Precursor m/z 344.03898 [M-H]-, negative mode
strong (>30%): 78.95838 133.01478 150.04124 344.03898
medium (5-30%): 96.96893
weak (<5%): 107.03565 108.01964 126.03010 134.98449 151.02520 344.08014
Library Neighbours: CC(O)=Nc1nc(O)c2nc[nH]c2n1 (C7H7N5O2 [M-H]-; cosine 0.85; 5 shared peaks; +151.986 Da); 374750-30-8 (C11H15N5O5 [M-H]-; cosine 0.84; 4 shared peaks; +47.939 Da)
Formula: C10H12N5O7P
Fragments: 107.03565 C4H3N4-; 96.96893 H2O4P-; 78.95838 O3P-
Diagnostic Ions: 96.96893 = dihydrogen phosphate; 78.95838 = metaphosphate
Rdbe: 8
Smiles: O=C1N=C(N)N=C2C1N=CN2C1OC2COP(=O)(O)OC2C1O
Instrument: Orbitrap ID-X
Collision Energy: merged NCE 20/45/60
